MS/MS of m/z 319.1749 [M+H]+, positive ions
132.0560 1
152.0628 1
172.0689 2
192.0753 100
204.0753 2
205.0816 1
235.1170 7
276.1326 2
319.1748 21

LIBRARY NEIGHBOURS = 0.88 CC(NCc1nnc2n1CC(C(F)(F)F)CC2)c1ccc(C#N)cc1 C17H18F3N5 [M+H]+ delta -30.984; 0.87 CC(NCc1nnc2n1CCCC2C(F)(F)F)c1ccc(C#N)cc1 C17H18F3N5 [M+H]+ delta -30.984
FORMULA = C14H21F3N4O
FRAGMENTS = 235.1170 C9H14F3N4+; 192.0753 C7H9F3N3+
RDBE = 5
GROUPS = amide, trifluoromethyl
SMILES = CCCCC(=O)N(C)Cc1nnc2n1CCCC2C(F)(F)F
INSTRUMENT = Bruker timsTOF Pro 2
COLLISION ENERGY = 40 eV
CCS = 170.3
